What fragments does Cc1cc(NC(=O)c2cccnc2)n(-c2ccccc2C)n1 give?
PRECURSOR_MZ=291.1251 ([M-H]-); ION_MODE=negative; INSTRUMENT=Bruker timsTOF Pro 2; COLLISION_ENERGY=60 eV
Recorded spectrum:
strong (>30%): 78.0353
medium (5-30%): 170.0365 132.0441 122.0358 116.0498
weak (<5%): 196.0543 185.0710 184.0626 172.0501 171.0565 143.0612 131.0591 121.0296 107.0509 96.0562 81.0471
Ion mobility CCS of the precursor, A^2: 171.5
